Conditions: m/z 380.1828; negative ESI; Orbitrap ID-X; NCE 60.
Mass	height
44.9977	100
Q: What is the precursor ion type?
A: [M+HCOO]-
Q: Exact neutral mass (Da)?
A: 335.1845
Q: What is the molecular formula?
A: C17H25N3O4
Q: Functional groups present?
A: amide, alcohol, urea, piperidine, furan
Q: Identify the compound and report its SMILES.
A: O=C(NC1CCC(O)CC1)NC1CCN(C(=O)c2ccco2)CC1
